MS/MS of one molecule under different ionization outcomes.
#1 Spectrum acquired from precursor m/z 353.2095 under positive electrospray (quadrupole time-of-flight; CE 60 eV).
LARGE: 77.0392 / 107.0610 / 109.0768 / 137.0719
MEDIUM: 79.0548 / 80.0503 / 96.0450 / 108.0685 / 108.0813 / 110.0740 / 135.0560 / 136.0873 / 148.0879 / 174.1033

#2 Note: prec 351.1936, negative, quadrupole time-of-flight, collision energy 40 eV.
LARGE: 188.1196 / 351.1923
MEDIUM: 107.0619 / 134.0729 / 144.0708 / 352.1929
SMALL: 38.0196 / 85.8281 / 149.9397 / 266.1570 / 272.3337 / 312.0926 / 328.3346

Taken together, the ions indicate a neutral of 352.2022 from 353.2095 as [M+H]+; 352.2009 from 351.1936 as [M-H]-.
1. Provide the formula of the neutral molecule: C19H24N6O
2. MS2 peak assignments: from the [M+H]+ precursor, 137.0719 C7H9N2O+; 109.0768 C6H9N2+; 108.0685 C6H8N2+; 107.0610 C6H7N2+; 77.0392 C6H5+
3. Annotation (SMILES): Cc1cc(C(=O)N2CC(c3nc(C4CC4)n[nH]3)C(C3CC3)C2)c(C)nn1
